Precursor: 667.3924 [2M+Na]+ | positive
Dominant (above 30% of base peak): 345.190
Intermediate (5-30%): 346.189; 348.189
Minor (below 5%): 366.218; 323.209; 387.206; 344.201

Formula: C16H26N4O3
Fragments: 345.190 C16H26N4NaO3+
Instrument: Bruker timsTOF Pro 2
Collision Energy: 20 eV
Ccs: 255.7
